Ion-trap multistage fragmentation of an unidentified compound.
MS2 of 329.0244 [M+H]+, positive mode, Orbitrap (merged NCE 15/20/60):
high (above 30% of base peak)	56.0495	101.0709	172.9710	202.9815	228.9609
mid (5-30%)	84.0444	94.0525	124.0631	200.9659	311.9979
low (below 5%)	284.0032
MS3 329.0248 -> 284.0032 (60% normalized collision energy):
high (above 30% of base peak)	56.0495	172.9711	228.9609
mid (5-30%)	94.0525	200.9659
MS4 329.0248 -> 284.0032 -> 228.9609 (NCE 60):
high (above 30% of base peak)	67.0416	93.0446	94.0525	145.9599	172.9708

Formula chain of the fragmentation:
C11H14BrN4O3+ -(CH3NO)-> C10H11BrN3O2+ -(C3H5N)-> C7H6BrN2O2+
Q: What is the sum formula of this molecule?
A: C11H13BrN4O3
Q: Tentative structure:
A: C1CC1(NC(=O)Nc1cc(Br)cn(C)c1=O)C(N)=O
